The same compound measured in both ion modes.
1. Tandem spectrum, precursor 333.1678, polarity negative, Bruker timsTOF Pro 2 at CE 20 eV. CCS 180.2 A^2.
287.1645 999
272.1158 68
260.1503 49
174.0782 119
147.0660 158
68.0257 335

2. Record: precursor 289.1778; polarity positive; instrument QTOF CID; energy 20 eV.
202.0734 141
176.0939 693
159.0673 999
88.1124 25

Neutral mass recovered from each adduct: 288.1696 from 333.1678 as [M+HCOO]-; 288.1705 from 289.1778 as [M+H]+.
{"formula": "C14H20N6O", "fragments": "from the [M+H]+ precursor, 202.0734 C9H8N5O+, 176.0939 C8H10N5+, 159.0673 C8H7N4+", "smiles": "CC(C)C(C)NC(=O)NCc1cccnc1-n1cncn1"}
